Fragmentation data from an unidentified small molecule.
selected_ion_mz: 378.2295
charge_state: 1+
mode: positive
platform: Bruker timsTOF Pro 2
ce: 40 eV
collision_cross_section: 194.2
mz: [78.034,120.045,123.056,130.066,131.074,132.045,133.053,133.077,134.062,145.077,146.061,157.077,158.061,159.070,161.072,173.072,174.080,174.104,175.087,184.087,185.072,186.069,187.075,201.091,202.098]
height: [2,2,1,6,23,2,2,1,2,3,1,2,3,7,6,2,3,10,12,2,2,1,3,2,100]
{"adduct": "[M+H]+", "neutral_mass": "377.2216", "precursor_ion": "C22H28N5O+", "fragments": "202.098 C11H12N3O+; 175.087 C10H11N2O+; 174.104 C10H12N3+; 131.074 C9H9N+; 130.066 C9H8N+", "formula": "C22H27N5O", "rdbe": "12", "groups": "tertiary amine, aniline nitrogen, benzene ring, pyridine, piperazine, pyrazole", "smiles": "Cc1cccc(N2CCN(Cc3c(C)nn(C)c3Oc3cccnc3)CC2)c1", "name": "1-{[1,3-dimethyl-5-(pyridin-3-yloxy)-1H-pyrazol-4-yl]methyl}-4-(3-methylphenyl)piperazine"}
